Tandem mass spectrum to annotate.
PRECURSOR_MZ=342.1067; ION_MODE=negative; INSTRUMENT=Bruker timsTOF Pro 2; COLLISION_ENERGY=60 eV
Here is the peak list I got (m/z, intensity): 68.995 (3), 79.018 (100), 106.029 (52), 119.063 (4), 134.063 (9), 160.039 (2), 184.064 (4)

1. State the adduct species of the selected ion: [M-H]-
2. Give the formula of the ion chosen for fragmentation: C15H15F3N3O3-
3. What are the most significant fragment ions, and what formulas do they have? 184.064 C11H8N2O-, 106.029 C6H4NO-, 79.018 C5H3O-, 68.995 CF3-
4. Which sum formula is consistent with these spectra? C15H16F3N3O3
5. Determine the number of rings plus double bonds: 8
6. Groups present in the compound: amide, nitrile, piperidine, furan, trifluoromethyl
7. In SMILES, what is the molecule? CC(=O)N1CC(NC(=O)c2cc(C#N)oc2C)CCC1C(F)(F)F
8. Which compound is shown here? N-[1-acetyl-6-(trifluoromethyl)piperidin-3-yl]-5-cyano-2-methylfuran-3-carboxamide
